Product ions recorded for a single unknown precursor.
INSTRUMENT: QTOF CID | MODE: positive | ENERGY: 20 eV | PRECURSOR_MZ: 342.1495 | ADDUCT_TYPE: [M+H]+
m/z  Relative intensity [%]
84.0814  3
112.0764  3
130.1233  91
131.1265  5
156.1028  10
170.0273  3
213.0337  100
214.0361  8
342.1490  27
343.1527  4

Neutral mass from [M+H]+: 342.1495 - 1.0073 = 341.1422 Da.
Accurate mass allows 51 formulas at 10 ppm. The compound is C15H23N3O4S (+3.8 ppm, 6 rings plus double bonds).
Fragment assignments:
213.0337 C8H9N2O3S+, loss of C7H15NO
156.1028 C8H14NO2+, loss of C7H10N2O2S
130.1233 C7H16NO+, loss of C8H8N2O3S
112.0764 C6H10NO+, loss of C9H14N2O3S
84.0814 C5H10N+, loss of C10H14N2O4S
Each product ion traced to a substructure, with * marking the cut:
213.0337 *C(=O)NCc1ncccc1S(C)(=O)=O
156.1028 *C(=O)N1CCC(COCC)C1
130.1233 *N1CCC(COCC)C1
84.0814 *CC1CCN(*)C1
Structure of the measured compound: 3-(ethoxymethyl)-N-[(3-methanesulfonylpyridin-2-yl)methyl]pyrrolidine-1-carboxamide, C15H23N3O4S, CCOCC1CCN(C(=O)NCc2ncccc2S(C)(=O)=O)C1.
